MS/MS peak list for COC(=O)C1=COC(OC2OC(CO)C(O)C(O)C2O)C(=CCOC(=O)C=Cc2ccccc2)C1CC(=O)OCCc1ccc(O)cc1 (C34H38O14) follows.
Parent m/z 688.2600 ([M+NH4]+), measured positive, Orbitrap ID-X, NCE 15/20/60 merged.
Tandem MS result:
big peaks (above 30% of base peak) at m/z 121.064 [C8H9O+]; 131.049 [C9H7O+].
mid-size peaks (5-30%) at m/z 103.054 [C8H7+]; 491.171 [C28H27O8+]; 93.070 [C7H9+]; 417.134 [C25H21O6+]; 91.054 [C7H7+]; 95.049 [C6H7O+]; 251.106 [C17H15O2+].
small peaks (below 5%) at m/z 459.144 [C27H23O7+]; 361.128 [C19H21O7+]; 181.050 [C9H9O4+]; 77.038 [C6H5+].
